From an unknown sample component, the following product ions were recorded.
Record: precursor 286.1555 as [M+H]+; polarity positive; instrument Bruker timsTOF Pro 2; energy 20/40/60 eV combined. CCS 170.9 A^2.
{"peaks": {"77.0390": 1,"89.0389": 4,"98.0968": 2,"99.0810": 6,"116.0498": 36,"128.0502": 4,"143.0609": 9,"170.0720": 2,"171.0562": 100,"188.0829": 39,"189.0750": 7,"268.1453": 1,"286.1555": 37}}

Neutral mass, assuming [M+H]+: 286.1555 - 1.0073 = 285.1482 Da.
Of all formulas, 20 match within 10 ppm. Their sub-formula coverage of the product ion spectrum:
C7H21FN7O2P +1.4 ppm, 94%
C16H19N3O2 +1.7 ppm, 97%
C9H16FN9O +7.2 ppm, 90%
Rather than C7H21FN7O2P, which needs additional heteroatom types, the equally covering C16H19N3O2 is selected (+1.7 ppm, RDBE 9).
Annotated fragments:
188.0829 C10H10N3O+, loss of C6H10O
171.0562 C10H7N2O+, loss of C6H13NO
143.0609 C9H7N2+, loss of C7H13NO2
128.0502 C9H6N+, loss of C7H14N2O2
99.0810 C6H11O+, loss of C10H9N3O
Annotation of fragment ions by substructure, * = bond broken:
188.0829 *NC(=O)c1c[nH]c(-c2ccccc2)n1
171.0562 *C(=O)c1c[nH]c(-c2ccccc2)n1
143.0609 *c1c[nH]c(-c2ccccc2)n1
99.0810 *CC1(C)CCCO1
What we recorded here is N-[(2-methyloxolan-2-yl)methyl]-2-phenyl-1H-imidazole-4-carboxamide, with formula C16H19N3O2 and SMILES C1CCOC1(C)CNC(=O)c1c[nH]c(-c2ccccc2)n1.
